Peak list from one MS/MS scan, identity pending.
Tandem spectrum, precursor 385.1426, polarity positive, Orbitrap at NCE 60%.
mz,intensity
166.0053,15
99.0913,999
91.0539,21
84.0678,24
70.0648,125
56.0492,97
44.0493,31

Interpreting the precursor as [M+H]+ gives M = 385.1426 - 1.0073, i.e. 384.1353 Da.
Mass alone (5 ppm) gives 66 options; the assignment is C20H21ClN4O2, error +0.1 ppm, RDBE 12.
Proposed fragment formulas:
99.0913 C5H11N2+, loss of C15H11ClN2O2
70.0648 C4H8N+, loss of C16H14ClN3O2
56.0492 C3H6N+, loss of C17H16ClN3O2
44.0493 C2H6N+, loss of C18H16ClN3O2
Identity: N-benzyl-4-[(5-chloro-1,3-benzoxazol-2-yl)methyl]piperazine-1-carboxamide, C20H21ClN4O2, structure O=C(NCc1ccccc1)N1CCN(Cc2nc3cc(Cl)ccc3o2)CC1.
